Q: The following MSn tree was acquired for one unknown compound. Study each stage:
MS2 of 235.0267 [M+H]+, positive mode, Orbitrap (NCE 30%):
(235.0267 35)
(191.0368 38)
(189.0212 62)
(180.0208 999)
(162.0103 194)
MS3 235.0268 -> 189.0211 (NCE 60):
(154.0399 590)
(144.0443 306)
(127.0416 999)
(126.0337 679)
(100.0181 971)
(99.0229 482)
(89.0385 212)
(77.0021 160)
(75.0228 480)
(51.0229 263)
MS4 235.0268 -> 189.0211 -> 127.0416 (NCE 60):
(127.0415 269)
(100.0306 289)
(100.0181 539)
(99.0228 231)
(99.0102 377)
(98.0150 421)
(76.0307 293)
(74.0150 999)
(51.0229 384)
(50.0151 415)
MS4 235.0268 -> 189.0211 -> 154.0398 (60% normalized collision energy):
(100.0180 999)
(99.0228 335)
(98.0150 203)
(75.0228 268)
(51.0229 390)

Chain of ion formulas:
C11H8ClN2O2+ -(CH2O2)-> C10H6ClN2+
Which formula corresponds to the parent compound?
C11H7ClN2O2
Assigned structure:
c1(Cl)ccccc1-c1cc(C(=O)O)ncn1
Common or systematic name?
6-(2-chlorophenyl)pyrimidine-4-carboxylic acid
